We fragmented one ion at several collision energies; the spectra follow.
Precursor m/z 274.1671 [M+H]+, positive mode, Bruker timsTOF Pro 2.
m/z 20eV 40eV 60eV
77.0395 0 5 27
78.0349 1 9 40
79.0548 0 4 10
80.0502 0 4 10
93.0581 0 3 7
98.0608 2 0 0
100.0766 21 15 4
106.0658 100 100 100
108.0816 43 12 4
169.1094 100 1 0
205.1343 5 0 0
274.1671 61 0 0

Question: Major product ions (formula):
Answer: 169.1094 C7H13N4O+, 108.0816 C7H10N+, 106.0658 C7H8N+, 100.0766 C5H10NO+, 78.0349 C5H4N+, 77.0395 C6H5+
Question: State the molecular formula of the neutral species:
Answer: C14H19N5O
Question: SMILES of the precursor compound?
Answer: CC(c1cccnc1)N1CCOC(Cn2ccnn2)C1
